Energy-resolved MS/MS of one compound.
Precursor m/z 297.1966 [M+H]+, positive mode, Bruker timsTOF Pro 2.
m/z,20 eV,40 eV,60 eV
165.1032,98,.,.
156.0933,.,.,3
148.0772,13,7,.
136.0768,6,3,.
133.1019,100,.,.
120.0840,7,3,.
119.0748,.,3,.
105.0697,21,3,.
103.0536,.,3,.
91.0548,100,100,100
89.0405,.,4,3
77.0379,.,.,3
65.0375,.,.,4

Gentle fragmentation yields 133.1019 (C10H13+) as the main ion, while stronger fragmentation makes 91.0548 (C7H7+) the main ion.
- Major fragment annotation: 165.1032 C9H13N2O+; 148.0772 C9H10NO+; 133.1019 C10H13+; 105.0697 C8H9+; 91.0548 C7H7+
- what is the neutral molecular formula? C19H24N2O
- Molecular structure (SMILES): CNC(=O)c1ccc(CNC(c2ccccc2)C(C)C)cc1
